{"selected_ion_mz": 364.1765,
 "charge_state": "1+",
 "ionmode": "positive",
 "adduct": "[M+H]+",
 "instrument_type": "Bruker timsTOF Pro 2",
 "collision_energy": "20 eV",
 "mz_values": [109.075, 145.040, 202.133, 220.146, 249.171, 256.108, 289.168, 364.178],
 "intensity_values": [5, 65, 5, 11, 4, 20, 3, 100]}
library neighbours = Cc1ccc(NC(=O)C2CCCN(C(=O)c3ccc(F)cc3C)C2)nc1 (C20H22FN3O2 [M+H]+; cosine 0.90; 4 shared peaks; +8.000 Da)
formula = C20H21N5O2
rdbe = 13
smiles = Cc1ccc(NC(=O)C2CCN(C(=O)c3ccc4[nH]cnc4c3)CC2)nc1
name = 1-(1H-1,3-benzodiazole-5-carbonyl)-N-(5-methylpyridin-2-yl)piperidine-4-carboxamide
